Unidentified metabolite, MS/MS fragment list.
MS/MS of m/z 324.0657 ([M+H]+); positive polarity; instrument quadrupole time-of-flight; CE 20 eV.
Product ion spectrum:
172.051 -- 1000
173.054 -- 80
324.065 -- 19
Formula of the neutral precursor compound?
C16H10ClN5O
Proposed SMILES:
N#Cc1ccc(NC(=O)c2cnn(-c3ccccc3)n2)cc1Cl
